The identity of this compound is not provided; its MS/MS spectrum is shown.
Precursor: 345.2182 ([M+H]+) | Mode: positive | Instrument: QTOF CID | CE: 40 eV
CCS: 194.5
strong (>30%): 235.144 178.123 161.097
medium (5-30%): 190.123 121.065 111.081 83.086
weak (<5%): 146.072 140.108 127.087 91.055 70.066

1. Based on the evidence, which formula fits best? C20H28N2O3
2. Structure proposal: COc1ccc(C2CCN(C(=O)CNC(=O)CC3CCCC3)C2)cc1
